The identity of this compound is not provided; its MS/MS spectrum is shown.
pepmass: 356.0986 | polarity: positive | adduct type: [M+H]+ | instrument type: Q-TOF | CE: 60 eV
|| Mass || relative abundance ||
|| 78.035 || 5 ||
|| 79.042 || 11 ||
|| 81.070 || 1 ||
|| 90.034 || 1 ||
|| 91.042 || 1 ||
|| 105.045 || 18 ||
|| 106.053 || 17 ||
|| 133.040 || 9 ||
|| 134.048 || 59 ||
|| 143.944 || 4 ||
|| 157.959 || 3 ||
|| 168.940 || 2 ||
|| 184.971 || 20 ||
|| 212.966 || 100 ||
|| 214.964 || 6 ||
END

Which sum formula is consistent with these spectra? C15H22BrN3O2. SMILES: Cc1ncc(Br)cc1NC(=O)N1CCCC(CCO)CC1.
